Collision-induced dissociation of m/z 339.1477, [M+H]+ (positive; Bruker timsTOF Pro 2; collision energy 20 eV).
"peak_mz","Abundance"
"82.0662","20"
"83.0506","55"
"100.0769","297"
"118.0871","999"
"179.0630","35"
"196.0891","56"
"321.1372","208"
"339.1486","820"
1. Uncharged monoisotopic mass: 338.1397
2. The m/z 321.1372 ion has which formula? C17H22ClN2O2+
3. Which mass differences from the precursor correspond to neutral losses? H2O (water) to 321.1372
4. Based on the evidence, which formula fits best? C17H23ClN2O3
5. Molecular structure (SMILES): O=C(NCC1(O)CCOC1)NCC1(c2ccccc2Cl)CCC1
6. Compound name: 3-{[1-(2-chlorophenyl)cyclobutyl]methyl}-1-[(3-hydroxyoxolan-3-yl)methyl]urea
